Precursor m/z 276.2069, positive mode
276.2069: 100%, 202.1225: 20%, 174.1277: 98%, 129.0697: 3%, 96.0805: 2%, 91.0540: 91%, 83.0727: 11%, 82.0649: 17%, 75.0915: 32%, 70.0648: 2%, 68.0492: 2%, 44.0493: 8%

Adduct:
[M+H]+
MolecularFormula:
C16H25N3O
Top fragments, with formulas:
202.1225 C13H16NO+, 174.1277 C12H16N+, 91.0540 C7H7+, 82.0649 C5H8N+, 75.0915 C3H11N2+
2D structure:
CN(C)N(C)C(=O)C1(Cc2ccccc2)CCCNC1
MS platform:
Orbitrap ID-X
Which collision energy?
merged NCE 20/30/60
